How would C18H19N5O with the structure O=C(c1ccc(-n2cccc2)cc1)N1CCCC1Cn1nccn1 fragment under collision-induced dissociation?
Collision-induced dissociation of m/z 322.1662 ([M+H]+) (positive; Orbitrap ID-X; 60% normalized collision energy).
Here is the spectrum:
mz,intensity,formula
142.065,100,C10H8N+
170.060,76,C11H8NO+
115.054,40,
160.076,7,C10H10NO+
118.065,4,C8H8N+
146.060,4,C9H8NO+
141.057,2,C10H7N+
